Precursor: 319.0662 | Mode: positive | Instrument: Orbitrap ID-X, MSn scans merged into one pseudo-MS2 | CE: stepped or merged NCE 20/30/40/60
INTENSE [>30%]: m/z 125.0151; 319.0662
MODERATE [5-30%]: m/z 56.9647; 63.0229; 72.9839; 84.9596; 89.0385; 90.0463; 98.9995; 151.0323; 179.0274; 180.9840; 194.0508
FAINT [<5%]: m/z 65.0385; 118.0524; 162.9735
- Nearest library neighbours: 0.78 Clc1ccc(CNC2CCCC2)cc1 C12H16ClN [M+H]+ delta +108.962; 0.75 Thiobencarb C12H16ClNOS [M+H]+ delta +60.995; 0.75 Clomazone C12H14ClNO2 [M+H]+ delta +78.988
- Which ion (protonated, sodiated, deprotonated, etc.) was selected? [M+H]+
- Based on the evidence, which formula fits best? C16H15ClN2OS
- Looking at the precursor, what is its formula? C16H16ClN2OS+
- Fragment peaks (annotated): 194.0508 C9H10N2OS+, 179.0274 C8H7N2OS+, 151.0323 C7H7N2S+, 125.0151 C7H6Cl+, 89.0385 C7H5+
- Diagnostic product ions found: 125.0151 = chlorobenzyl
- Give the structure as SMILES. COc1ccc2c(c1)nc(SCc1ccc(Cl)cc1)n2C
